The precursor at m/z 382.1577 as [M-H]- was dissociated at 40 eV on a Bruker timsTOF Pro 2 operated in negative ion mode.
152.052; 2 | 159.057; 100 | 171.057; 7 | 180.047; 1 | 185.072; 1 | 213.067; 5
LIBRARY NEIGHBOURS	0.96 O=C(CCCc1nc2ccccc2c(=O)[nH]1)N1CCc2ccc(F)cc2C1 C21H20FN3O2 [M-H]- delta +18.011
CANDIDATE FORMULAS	C13H24ClF2N7O2 (+0.4 ppm), C14H28ClFN5O2P (-0.9 ppm), C21H22FN3O3 (+1.2 ppm), C16H31ClNO5P (+5.6 ppm); 83 CHNOPSFCl formulas within 10 ppm
FORMULA	C21H22FN3O3
SMILES	COc1ccc(CN(C)C(=O)CCCc2nc3ccccc3c(=O)[nH]2)cc1F
